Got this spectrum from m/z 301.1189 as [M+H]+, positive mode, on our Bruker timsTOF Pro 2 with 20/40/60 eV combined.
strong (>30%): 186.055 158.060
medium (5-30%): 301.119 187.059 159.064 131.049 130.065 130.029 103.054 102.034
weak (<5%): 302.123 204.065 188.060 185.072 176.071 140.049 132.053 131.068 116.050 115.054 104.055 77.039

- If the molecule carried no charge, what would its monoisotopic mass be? 300.1110
- Which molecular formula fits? C16H16N2O4
- SMILES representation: Cc1c(C(=O)NC2CC(C(=O)O)C2)[nH]c(=O)c2ccccc12
